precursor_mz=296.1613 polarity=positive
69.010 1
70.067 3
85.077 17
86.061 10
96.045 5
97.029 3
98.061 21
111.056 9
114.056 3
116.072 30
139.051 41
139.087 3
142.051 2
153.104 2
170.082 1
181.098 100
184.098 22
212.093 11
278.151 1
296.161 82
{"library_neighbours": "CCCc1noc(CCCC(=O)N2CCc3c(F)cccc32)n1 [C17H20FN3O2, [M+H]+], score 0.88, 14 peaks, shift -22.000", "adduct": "[M+H]+", "neutral_mass": "295.1532", "candidate_formulas": "C14H27ClFNS (+1.2 ppm), C7H18F5N7 (-1.2 ppm), C14H21N3O4 (+2.8 ppm), C12H18FN7O (-5.6 ppm), C8H22N7O3P (+6.3 ppm); 20 CHNOPSFCl formulas within 10 ppm", "formula": "C14H21N3O4", "precursor_ion": "C14H22N3O4+", "smiles": "CCCc1noc(CCCC(=O)N2CCC(C(=O)O)C2)n1", "instrument": "Bruker timsTOF Pro 2", "collision_energy": "20/40/60 eV combined", "ccs": "170.0"}
